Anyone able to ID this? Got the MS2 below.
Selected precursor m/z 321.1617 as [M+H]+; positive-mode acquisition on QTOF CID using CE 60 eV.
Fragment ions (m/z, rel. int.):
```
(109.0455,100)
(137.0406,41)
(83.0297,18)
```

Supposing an [M+H]+ ion, M works out to 321.1617 - 1.0073 = 320.1544 Da.
Taking C17H21FN2O3 from the 34 candidates at 10 ppm (+2.5 ppm error, RDBE 8).
With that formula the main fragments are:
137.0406 C8H6FO+, loss of C9H16N2O2
109.0455 C7H6F+, loss of C10H16N2O3; fluorobenzyl
Assign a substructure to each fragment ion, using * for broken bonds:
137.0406 *C(=O)c1ccc(F)c(C)c1
109.0455 *c1ccc(F)c(C)c1
Match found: C17H21FN2O3 / CC(=O)N1CCOC2CCN(C(=O)c3ccc(F)c(C)c3)CC21
